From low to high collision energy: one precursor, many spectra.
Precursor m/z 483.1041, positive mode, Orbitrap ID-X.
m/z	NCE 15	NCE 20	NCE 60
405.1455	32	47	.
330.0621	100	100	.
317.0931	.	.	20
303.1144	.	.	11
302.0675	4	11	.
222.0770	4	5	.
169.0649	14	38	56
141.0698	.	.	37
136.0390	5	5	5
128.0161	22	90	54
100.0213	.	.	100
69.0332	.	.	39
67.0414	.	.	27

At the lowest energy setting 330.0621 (C17H16NO2S2+) is the base peak; at the highest, 100.0213 (C4H6NS+) is.
{"adduct": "[M+H]+", "fragments": "405.1455 C23H21N2O5+, 330.0621 C17H16NO2S2+, 302.0675 C16H16NOS2+, 169.0649 C12H9O+, 141.0698 C11H9+, 128.0161 C5H6NOS+, 100.0213 C4H6NS+, 69.0332 C4H5O+", "formula": "C24H22N2O5S2", "smiles": "C(CCN1C(=O)C(=CC(C)=Cc2ccccc2)SC1=S)C(=O)Nc1ccc(C(=O)O)c(O)c1"}
